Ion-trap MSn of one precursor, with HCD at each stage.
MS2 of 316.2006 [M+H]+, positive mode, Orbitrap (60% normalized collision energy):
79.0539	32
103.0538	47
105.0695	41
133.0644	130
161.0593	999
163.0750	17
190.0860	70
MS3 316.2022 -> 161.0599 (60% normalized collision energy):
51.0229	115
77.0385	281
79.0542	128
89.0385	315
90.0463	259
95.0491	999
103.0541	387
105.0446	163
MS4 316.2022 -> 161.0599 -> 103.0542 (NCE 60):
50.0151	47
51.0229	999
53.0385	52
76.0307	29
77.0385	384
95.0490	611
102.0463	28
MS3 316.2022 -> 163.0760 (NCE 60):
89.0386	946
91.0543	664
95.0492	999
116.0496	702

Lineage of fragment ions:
C18H26N3O2+ -(C8H17N3)-> C10H9O2+ -(C2H2O2)-> C8H7+
C18H26N3O2+ -(C8H15N3)-> C10H11O2+
1. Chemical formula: C18H25N3O2
2. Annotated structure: COc1ccc(C(=O)N2CC3CCCC3(N)C2)c2c1CNCC2
